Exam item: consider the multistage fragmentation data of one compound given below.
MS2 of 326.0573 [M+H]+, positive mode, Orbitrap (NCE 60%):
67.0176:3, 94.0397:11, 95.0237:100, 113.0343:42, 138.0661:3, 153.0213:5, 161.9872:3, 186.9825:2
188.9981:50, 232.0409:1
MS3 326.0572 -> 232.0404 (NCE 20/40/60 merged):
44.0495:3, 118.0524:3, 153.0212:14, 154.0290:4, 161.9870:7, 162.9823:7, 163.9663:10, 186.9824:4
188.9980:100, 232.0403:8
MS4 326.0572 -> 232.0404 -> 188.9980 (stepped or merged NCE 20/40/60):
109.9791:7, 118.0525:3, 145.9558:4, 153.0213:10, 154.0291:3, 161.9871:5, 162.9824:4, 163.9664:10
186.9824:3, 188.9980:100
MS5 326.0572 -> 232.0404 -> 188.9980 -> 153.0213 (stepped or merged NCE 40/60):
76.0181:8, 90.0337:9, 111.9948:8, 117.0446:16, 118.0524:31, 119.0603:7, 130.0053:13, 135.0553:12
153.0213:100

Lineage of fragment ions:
C13H14Cl2N5O+ -(C4H2N2O)-> C9H12Cl2N3+ -(C2H5N)-> C7H7Cl2N2+ -(ClH)-> C7H6ClN2+
- Best-fit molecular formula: C13H13Cl2N5O
- Predicted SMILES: [nH]1nccc1C(=O)N1CCN(c2ncc(Cl)cc2Cl)CC1
